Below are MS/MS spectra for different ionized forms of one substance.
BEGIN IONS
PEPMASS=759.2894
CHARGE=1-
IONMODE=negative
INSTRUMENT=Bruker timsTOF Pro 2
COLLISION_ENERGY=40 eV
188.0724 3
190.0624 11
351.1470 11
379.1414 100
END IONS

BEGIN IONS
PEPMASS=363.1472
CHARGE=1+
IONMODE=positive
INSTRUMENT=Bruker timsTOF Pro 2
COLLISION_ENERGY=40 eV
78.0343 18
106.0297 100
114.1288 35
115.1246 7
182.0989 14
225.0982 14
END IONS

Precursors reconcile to 380.1483 from 759.2894 as [2M-H]-, 380.1505 from 363.1472 as [M+H-H2O]+.
- Formula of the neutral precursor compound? C20H20N4O4
- Determine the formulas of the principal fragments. from the [2M-H]- precursor, 379.1414 C20H19N4O4-; 351.1470 C19H19N4O3-; 190.0624 C9H8N3O2-; 188.0724 C11H10NO2-
- Give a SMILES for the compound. CC1CCN(C(=O)c2ccc3c(=O)n(C)c(=O)n(C)c3n2)c2c(O)cccc21
